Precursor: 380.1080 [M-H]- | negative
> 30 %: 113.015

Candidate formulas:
C17H20FN3O4S (-1.5 ppm), C17H26ClF2NS2 (-2.8 ppm), C18H24NO4PS (-2.9 ppm), C10H20FN9O2S2 (-3.3 ppm); 65 CHNOPSFCl formulas within 5 ppm
Write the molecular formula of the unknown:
C17H20FN3O4S
Parent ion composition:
C17H19FN3O4S-
Enter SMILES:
COc1cccc(S(=O)(=O)NC2CCC(Oc3ncc(F)cn3)CC2)c1
MS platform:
Orbitrap ID-X
Which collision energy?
NCE 20%
